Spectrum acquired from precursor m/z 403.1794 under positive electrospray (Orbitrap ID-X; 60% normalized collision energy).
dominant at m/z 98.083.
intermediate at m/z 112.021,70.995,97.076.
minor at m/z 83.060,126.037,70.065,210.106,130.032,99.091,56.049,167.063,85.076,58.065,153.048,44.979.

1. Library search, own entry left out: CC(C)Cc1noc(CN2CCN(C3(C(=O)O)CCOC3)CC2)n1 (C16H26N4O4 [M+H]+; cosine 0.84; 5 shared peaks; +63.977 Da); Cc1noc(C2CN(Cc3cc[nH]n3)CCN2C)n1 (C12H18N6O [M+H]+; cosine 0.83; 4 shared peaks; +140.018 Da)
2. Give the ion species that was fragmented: [M+H]+
3. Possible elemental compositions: C17H30ClF3N2OS (+0.4 ppm), C12H30N6O5S2 (+0.5 ppm), C20H26N4O3S (-1.1 ppm), C17H24F2N4O5 (+1.6 ppm), C18H33Cl2FO4 (-4.6 ppm); 60 CHNOPSFCl formulas within 5 ppm
4. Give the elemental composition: C20H26N4O3S
5. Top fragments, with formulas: 126.037 C6H8NS+, 112.021 C5H6NS+, 98.083 C5H10N2+, 97.076 C5H9N2+, 83.060 C4H7N2+
6. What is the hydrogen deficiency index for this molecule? 10
7. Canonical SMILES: c1cccc(C(=O)OCC)c1NC(=O)CN1CCN(Cc2csc(C)n2)CC1
